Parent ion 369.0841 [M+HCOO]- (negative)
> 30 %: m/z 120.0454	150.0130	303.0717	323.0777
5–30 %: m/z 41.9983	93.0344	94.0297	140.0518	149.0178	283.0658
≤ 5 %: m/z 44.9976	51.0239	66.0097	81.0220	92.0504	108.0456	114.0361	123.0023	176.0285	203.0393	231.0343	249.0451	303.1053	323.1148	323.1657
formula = C14H14F2N4OS
precursor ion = C15H15F2N4O3S-
fragments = 323.0777 C14H13F2N4OS-; 303.0717 C14H12FN4OS-; 150.0130 C6H4N3S-; 120.0454 C7H6NO-; 41.9983 CNO-
diagnostic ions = 41.9983 = cyanate
smiles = O=C(NC1CN(c2ncnc3ccsc23)C1)C1CC(F)(F)C1
instrument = Orbitrap ID-X, MSn scans merged into one pseudo-MS2
collision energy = stepped or merged NCE 15/20/40/60
